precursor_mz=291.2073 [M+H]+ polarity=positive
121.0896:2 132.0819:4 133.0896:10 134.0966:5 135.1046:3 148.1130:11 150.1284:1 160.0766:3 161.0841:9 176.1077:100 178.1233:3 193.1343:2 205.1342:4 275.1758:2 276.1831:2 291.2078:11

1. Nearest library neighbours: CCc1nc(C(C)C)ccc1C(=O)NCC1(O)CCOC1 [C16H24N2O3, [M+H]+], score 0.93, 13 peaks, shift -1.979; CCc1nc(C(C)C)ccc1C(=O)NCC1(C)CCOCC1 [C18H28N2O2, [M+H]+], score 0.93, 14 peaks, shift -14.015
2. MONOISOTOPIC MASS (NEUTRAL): 290.1994
3. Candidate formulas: C10H26N8S (-0.3 ppm), C17H26N2O2 (+2.1 ppm), C12H27ClN6 (+5.0 ppm), C14H30N2O2S (-9.6 ppm); 8 CHNOPSFCl formulas within 10 ppm
4. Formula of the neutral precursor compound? C17H26N2O2
5. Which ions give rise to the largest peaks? 205.1342 C12H17N2O+; 178.1233 C11H16NO+; 176.1077 C11H14NO+; 161.0841 C10H11NO+; 148.1130 C10H14N+; 134.0966 C9H12N+; 133.0896 C9H11N+; 132.0819 C9H10N+
6. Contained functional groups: amide, alcohol, pyridine
7. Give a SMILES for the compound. CCc1nc(C(C)C)ccc1C(=O)NCCC1(CO)CC1
8. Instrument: Bruker timsTOF Pro 2
9. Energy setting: 40 eV
10. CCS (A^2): 176.8
